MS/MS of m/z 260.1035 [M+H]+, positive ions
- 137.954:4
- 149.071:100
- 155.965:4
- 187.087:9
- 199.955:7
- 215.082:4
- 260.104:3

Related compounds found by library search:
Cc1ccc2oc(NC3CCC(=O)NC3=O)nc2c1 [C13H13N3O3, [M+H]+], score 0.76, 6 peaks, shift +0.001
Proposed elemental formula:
C13H13N3O3
What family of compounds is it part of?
Isoindoles and derivatives / Isoindolines
Present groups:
lactam; imide; aniline nitrogen; benzene ring
Common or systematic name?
Lenalidomide
Structural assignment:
Nc1cccc2c1CN(C1CCC(=O)NC1=O)C2=O
Instrument:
Orbitrap ID-X
Collision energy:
NCE 20%
